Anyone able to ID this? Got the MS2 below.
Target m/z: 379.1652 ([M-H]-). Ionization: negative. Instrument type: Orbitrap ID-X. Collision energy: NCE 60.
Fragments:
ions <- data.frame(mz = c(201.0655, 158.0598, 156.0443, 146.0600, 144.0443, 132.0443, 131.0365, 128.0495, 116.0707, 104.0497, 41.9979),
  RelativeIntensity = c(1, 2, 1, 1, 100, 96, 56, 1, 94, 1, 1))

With [M-H]- as the ion type, we get M = 379.1652 + 1.0073 = 380.1725.
Of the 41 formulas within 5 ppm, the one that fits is C22H24N2O4 (-3.0 ppm, RDBE 12).
Interpretation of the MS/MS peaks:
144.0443 C9H6NO-, loss of C13H17NO3
132.0443 C8H6NO-, loss of C14H17NO3
131.0365 C8H5NO-, loss of C14H18NO3
116.0707 C5H10NO2-, loss of C17H13NO2
Bond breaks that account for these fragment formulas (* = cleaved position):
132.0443 *Oc1ccc2ccn(*)c2c1
131.0365 *Oc1ccc2ccn(*)c2c1
116.0707 *NC(C(=O)O)C(C)C
Everything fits CC(C)C(NC(=O)Cn1ccc2ccc(OCc3ccccc3)cc21)C(=O)O, a C22H24N2O4 molecule.
